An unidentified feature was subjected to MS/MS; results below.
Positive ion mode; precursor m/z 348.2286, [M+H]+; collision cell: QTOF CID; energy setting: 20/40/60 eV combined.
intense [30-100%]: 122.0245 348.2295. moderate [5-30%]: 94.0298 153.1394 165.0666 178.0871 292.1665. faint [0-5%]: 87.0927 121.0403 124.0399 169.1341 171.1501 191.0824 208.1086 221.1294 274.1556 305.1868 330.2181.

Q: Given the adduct [M+H]+, what is the neutral mass? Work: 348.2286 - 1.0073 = 347.2213 Da.
Tolerance 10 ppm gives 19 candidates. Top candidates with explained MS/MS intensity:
C12H29N9OS -0.7 ppm, 45%
C19H29N3O3 +1.2 ppm, 100%
C14H30ClN7O +3.7 ppm, 99%
C13H30N7O2P +4.2 ppm, 31%
Record: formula C19H29N3O3; mass accuracy +1.2 ppm; RDBE 7; chosen by fragment support.
My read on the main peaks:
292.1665 C15H22N3O3+, loss of butene (C4H8)
178.0871 C10H12NO2+, loss of C9H18N2O
171.1501 C9H19N2O+, loss of C10H11NO2
165.0666 C8H9N2O2+, loss of C11H21NO
153.1394 C9H17N2+, loss of C10H13NO3
122.0245 C6H4NO2+, loss of C13H26N2O
94.0298 C5H4NO+, loss of C14H26N2O2
ID: CC(C)COc1ncccc1C(=O)N1CCN(C2CCCC2O)CC1  FORMULA: C19H29N3O3
